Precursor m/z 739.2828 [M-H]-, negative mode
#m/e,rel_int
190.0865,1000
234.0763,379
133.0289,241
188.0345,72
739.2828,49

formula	C37H48N4O8S2
fragments	190.0865 C11H12NO2-, 133.0289 C8H5O2-
rdbe	16
class	Amino acids, peptides, and analogues
smiles	CCCCC1(CCCC)CN(c2ccccc2)c2cc(SC)c(OCC(=O)NC(C(=O)NC(CC)C(=O)O)c3ccc(O)cc3)cc2S(=O)(=O)N1
name	Odevixibat
instrument	Orbitrap ID-X
collision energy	20% (normalized)
